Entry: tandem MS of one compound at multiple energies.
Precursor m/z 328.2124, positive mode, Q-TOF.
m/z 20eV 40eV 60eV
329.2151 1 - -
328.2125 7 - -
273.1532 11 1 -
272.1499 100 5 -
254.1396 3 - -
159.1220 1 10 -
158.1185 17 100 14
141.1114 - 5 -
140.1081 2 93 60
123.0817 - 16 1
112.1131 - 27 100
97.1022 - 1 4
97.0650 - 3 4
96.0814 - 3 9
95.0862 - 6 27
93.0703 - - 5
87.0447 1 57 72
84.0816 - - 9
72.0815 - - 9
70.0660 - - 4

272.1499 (C13H22NO5+) rules the low-energy spectrum, and 112.1131 (C7H14N+) rules the high-energy one.
{"adduct": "[M+H]+", "fragments": "272.1499 C13H22NO5+, 158.1185 C8H16NO2+, 140.1081 C8H14NO+, 123.0817 C8H11O+, 112.1131 C7H14N+, 95.0862 C7H11+, 87.0447 C4H7O2+", "formula": "C17H29NO5", "smiles": "CC1CCC(C(=O)OC(C)(C)C)C(C)N1C(=O)C1COCCO1"}
